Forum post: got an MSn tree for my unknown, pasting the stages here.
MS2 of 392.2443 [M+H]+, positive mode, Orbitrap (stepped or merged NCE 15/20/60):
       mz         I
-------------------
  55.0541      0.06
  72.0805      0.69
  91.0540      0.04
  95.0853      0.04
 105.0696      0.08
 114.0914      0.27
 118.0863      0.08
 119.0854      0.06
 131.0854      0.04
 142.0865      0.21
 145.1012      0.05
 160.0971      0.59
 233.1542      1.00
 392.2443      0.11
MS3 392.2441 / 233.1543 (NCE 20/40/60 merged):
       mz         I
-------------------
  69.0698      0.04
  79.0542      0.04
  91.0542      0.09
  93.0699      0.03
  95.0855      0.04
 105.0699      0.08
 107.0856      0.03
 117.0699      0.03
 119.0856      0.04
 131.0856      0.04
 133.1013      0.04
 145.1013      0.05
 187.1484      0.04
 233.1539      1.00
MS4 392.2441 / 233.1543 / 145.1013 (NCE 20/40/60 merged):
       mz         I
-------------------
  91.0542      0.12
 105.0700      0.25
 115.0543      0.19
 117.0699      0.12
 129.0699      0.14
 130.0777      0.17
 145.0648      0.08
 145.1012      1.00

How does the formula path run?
C22H34NO5+, minus C7H13NO3 gives C15H21O2+, minus C4H8O2 gives C11H13+
1. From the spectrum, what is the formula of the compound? C22H33NO5
2. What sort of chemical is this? Organoheterocyclic compounds / Naphthofurans
3. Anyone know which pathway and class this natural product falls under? Terpenoids / Sesquiterpenoids
4. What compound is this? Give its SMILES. CC(=O)NC(C(=O)OC1CCC(C)(C)C2CC=C3C(=O)OCC3C12C)C(C)C
5. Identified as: Berkedrimane A
